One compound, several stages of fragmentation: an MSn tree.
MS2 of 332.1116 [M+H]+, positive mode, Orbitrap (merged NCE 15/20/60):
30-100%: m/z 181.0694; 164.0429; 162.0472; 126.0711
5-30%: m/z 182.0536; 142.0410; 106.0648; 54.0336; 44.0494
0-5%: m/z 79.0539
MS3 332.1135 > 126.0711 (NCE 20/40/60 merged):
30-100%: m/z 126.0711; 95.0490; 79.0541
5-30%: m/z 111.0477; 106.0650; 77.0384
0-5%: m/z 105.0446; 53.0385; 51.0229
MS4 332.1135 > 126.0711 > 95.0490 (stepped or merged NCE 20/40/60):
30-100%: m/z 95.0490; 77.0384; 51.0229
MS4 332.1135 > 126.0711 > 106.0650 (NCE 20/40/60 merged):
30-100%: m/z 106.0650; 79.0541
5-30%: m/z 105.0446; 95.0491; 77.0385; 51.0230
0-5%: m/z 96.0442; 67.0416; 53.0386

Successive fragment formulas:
C13H14F4N5O+ -(C6H5F3N4O)-> C7H9FN+ -(FH)-> C7H8N+
1. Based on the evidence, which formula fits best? C13H13F4N5O
2. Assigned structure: Cc1cccc(NC(=O)NC(C)c2nc(C(F)(F)F)n[nH]2)c1F
